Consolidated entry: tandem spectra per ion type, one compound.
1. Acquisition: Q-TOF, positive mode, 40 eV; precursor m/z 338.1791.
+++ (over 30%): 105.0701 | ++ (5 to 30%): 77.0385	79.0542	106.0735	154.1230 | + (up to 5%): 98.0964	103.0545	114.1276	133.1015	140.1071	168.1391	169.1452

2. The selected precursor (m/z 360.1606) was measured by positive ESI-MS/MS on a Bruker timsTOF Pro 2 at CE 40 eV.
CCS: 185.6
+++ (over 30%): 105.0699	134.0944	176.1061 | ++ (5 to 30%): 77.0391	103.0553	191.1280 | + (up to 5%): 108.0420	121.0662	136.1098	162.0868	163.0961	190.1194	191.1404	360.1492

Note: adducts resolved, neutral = 337.1718 from 338.1791 as [M+H]+; 337.1714 from 360.1606 as [M+Na]+.
1. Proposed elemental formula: C18H27NO3S
2. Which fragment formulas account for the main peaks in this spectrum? from the [M+H]+ precursor, 154.1230 C9H16NO+; 105.0701 C8H9+; 103.0545 C8H7+; 79.0542 C6H7+; 77.0385 C6H5+
3. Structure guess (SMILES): Cc1ccccc1CS(=O)(=O)C(C)C(=O)N1CC(C)CC(C)C1
